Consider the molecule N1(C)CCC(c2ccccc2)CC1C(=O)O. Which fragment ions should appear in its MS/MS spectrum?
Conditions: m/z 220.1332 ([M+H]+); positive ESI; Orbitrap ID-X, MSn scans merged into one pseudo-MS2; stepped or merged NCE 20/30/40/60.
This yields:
174.1277  100 = C12H16N+
70.0650  99 = C4H8N+
220.1330  48 = C13H18NO2+
42.0338  22 = C2H4N+
